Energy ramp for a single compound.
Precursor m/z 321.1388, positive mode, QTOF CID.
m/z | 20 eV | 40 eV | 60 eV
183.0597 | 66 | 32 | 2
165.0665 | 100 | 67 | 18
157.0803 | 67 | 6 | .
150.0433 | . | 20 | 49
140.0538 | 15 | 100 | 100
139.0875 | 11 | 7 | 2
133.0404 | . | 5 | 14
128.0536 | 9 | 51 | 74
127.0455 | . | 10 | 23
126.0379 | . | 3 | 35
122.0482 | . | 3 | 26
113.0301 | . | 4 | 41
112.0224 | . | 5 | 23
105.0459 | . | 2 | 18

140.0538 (C7H10NS+) becomes the base peak at high energy, while 165.0665 (C8H9N2O2+) holds that role at low energy.
adduct	[M+H]+
fragments	183.0597 C8H11N2OS+, 165.0665 C8H9N2O2+, 157.0803 C7H13N2S+, 150.0433 C7H6N2O2+, 140.0538 C7H10NS+, 139.0875 C7H11N2O+, 133.0404 C7H5N2O+, 128.0536 C6H10NS+
formula	C15H20N4O2S
smiles	COc1ccc(NC(=O)NCC(C)c2nc(C)cs2)c(C)n1
